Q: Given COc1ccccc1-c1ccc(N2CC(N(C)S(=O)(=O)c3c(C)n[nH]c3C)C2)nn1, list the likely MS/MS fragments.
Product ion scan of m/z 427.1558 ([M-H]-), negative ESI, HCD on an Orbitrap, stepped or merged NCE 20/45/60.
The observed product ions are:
150.1029: 1000 / 427.1556: 945 / 135.0796: 899 / 158.0148: 437 / 198.0665: 288 / 363.1934: 285 / 200.0822: 270 / 110.0482: 199
